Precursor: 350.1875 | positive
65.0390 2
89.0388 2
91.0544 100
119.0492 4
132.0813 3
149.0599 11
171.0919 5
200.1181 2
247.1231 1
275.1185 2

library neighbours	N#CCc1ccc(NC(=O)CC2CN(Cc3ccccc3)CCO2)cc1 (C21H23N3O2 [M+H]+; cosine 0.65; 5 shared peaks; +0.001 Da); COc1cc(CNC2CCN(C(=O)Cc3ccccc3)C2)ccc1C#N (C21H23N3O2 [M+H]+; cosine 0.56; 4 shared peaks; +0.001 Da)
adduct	[M+H]+
neutral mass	349.1790
formula	C21H23N3O2
precursor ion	C21H24N3O2+
diagnostic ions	91.0544 = benzyl/tropylium
smiles	n1(Cc2ccccc2)cc(CN(C)C(=O)c2ccc(COC)cc2)cn1
instrument	Bruker timsTOF Pro 2
collision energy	40 eV
ccs	196.5
